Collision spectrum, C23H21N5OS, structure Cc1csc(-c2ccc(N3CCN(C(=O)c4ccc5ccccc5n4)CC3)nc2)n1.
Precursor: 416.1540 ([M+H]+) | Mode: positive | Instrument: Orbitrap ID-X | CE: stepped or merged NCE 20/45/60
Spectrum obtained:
# +++ (over 30%)
146.0598	416.1536 [C23H22N5OS+]	199.0865 [C12H11N2O+]
# ++ (5 to 30%)
218.0747 [C11H12N3S+]	128.0492 [C9H6N+]	155.0600 [C10H7N2+]	174.0550
# + (up to 5%)
398.1434 [C23H20N5S+]	373.1118 [C21H17N4OS+]	195.0915 [C13H11N2+]	259.1013 [C13H15N4S+]
